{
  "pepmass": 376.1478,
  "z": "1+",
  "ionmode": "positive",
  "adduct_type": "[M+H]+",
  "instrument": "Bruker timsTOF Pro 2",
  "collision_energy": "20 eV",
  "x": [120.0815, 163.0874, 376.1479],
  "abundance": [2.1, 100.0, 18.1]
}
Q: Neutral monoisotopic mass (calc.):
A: 375.1394
Q: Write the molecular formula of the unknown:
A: C19H19F2N3O3
Q: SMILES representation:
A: Cc1cccnc1CCNC(=O)N1CC2Oc3c(F)ccc(F)c3OC2C1
